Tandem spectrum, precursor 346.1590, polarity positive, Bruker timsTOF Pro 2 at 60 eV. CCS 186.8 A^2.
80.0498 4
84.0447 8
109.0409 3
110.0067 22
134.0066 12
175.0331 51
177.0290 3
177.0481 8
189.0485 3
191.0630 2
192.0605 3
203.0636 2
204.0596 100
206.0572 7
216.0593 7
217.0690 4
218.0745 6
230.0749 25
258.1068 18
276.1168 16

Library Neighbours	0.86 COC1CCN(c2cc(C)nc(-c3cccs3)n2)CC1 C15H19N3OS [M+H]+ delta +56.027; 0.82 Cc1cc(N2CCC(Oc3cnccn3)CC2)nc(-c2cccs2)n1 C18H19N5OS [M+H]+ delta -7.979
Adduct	[M+H]+
Neutral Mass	345.1511
Formula	C18H23N3O2S
Precursor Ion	C18H24N3O2S+
Fragments	276.1168 C14H18N3OS+, 258.1068 C14H16N3S+, 230.0749 C12H12N3S+, 218.0745 C11H12N3S+, 216.0593 C11H10N3S+, 204.0596 C10H10N3S+, 177.0481 C9H9N2S+, 175.0331 C9H7N2S+
Smiles	Cc1cc(N2CCC(OC3CCOC3)CC2)nc(-c2cccs2)n1
Name	4-methyl-6-[4-(oxolan-3-yloxy)piperidin-1-yl]-2-(thiophen-2-yl)pyrimidine
